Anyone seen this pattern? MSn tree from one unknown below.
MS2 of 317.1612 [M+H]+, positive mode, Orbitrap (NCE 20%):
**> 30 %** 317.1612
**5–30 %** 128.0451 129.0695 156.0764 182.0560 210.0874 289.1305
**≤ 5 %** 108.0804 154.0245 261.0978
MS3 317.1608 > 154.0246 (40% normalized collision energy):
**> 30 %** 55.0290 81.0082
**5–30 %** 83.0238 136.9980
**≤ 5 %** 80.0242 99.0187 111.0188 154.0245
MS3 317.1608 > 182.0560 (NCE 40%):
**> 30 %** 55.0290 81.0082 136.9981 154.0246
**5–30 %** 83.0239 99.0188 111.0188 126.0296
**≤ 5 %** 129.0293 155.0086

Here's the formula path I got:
C16H21N4O3+ -(C9H13N)-> C7H8N3O3+
Which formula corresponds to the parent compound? C16H20N4O3. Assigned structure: CCOc1ncc(NC(=O)Nc2ccccc2C)c(OCC)n1.
